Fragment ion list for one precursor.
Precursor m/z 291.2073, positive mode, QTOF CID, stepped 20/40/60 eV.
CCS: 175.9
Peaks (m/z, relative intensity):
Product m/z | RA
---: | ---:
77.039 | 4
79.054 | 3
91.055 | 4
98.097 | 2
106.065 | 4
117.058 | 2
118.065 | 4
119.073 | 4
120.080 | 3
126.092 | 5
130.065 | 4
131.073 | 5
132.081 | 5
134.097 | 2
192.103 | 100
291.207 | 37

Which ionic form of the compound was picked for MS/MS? [M+H]+
What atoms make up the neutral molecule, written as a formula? C17H26N2O2
Which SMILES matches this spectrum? Cc1cc(C(=O)N2CCCCC2C)ccc1NCCCO
